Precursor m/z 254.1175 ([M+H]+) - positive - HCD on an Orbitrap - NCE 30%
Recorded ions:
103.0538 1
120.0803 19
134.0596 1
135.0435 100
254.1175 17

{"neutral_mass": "253.1103", "formula": "C16H15NO2", "smiles": "Cc1ccc(C2=NC(c3ccccc3)CO2)c(O)c1"}
